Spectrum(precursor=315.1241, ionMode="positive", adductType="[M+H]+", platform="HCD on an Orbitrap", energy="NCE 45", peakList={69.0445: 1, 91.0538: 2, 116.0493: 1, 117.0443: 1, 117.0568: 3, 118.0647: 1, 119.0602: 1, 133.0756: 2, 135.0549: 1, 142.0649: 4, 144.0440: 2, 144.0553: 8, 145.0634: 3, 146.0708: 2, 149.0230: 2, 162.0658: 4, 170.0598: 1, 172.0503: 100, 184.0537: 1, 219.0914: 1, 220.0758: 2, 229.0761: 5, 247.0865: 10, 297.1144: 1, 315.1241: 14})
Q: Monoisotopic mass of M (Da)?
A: 314.1168
Q: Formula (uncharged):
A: C19H14N4O
Q: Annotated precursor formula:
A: C19H15N4O+
Q: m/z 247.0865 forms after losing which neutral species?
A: C3H4N2
Q: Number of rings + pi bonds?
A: 15
Q: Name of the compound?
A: N-(2-naphthyl)-6-(1H-pyrazol-1-yl)nicotinamide
Q: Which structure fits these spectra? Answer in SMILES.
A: O=C(Nc1ccc2ccccc2c1)c1ccc(-n2cccn2)nc1
